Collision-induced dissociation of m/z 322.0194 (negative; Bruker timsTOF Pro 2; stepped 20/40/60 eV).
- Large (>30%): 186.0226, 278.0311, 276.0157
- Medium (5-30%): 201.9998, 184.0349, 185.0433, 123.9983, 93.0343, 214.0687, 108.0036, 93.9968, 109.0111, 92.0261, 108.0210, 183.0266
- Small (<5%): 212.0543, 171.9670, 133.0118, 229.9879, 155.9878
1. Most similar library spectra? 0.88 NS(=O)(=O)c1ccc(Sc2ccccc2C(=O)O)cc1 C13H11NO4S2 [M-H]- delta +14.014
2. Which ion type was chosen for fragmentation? [M-H]-
3. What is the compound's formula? C14H13NO4S2
4. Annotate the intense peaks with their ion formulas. 278.0311 C13H12NO2S2-, 276.0157 C13H10NO2S2-, 201.9998 C7H8NO2S2-
5. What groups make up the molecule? carboxylic acid; sulfonamide; benzene ring
6. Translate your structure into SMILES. CNS(=O)(=O)c1ccc(Sc2ccccc2C(=O)O)cc1
